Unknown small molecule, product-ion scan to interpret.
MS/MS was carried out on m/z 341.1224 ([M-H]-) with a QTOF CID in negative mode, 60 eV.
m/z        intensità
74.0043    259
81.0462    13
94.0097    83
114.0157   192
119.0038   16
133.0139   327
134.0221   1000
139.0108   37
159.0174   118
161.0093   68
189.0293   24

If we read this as [M-H]-, the neutral should be 341.1224 + 1.0073 = 342.1297 Da.
Taking C15H17F3N4O2 from the 72 candidates at 10 ppm (-2.0 ppm error, RDBE 8).
Key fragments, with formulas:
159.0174 C6H2F3N2-, loss of C9H14N2O2
139.0108 C6HF2N2-, loss of C9H15FN2O2
134.0221 C5H3F3N-, loss of C10H13N3O2
114.0157 C5H2F2N-, loss of C10H14FN3O2
94.0097 C5HFN-, loss of C10H15F2N3O2
Bond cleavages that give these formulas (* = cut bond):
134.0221 *c1c[nH]c(C(F)(F)F)c1
The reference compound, Cn1ccnc1C1OCCC1CNC(=O)c1c[nH]c(C(F)(F)F)c1, has the formula C15H17F3N4O2.
